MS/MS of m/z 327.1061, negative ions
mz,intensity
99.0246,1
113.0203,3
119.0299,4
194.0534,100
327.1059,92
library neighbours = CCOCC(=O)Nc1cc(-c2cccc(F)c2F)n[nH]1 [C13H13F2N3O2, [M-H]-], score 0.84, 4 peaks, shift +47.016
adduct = [M-H]-
formula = C17H14F2N4O
precursor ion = C17H13F2N4O-
fragments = 194.0534 C9H6F2N3-; 113.0203 C6H3F2-
smiles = O=C(CCc1ccccn1)Nc1cc(-c2cccc(F)c2F)n[nH]1
instrument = Bruker timsTOF Pro 2
collision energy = 20/40/60 eV combined
ccs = 189.5
